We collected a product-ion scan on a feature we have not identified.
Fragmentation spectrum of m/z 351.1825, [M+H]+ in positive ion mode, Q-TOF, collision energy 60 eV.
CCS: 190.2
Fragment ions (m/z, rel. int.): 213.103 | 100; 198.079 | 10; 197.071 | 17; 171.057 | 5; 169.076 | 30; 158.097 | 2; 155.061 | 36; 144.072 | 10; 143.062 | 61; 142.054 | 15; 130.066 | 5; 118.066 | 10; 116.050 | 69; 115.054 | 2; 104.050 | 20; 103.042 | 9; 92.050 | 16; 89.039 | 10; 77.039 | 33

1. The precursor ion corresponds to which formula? C20H23N4O2+
2. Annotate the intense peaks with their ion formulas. 213.103 C13H13N2O+; 197.071 C12H9N2O+; 169.076 C11H9N2+; 155.061 C10H7N2+; 143.062 C9H7N2+; 104.050 C7H6N+; 92.050 C6H6N+; 77.039 C6H5+
3. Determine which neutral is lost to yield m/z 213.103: C7H10N2O
4. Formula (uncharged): C20H22N4O2
5. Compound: N-(3-methoxy-6-methylpyridin-2-yl)-1-phenyl-5-(propan-2-yl)-1H-pyrazole-3-carboxamide
6. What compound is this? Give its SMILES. COc1ccc(C)nc1NC(=O)c1cc(C(C)C)n(-c2ccccc2)n1
